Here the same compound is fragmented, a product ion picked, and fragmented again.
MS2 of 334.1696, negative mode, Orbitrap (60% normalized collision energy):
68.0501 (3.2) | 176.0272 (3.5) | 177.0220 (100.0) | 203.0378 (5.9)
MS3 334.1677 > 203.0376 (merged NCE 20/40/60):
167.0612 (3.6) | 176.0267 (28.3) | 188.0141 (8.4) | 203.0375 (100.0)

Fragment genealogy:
C18H25ClN3O- -(C7H17NO)-> C11H8ClN2-
What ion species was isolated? [M-H]-
Neutral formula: C18H26ClN3O
Enter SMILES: CCN(CCO)CCCC(C)Nc1ccnc2cc(Cl)ccc12
So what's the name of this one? Hydroxychloroquine
